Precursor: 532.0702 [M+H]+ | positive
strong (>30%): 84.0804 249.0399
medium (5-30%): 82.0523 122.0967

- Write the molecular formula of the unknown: C21H21F3IN3O2
- State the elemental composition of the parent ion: C21H22F3IN3O2+
- Can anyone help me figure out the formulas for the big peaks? 249.0399 C13H6F3NO+, 84.0804 C5H10N+, 82.0523 C4H6N2+
- Instrument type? Orbitrap ID-X
- Collision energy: NCE 45%
